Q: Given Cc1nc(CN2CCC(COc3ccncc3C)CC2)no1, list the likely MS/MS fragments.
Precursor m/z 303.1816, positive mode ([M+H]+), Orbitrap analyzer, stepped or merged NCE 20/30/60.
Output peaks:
# m/z (Th);Abund
69.0697;3
82.0649;4
110.0963;13
153.1021;4
194.1286;100
219.1492;6
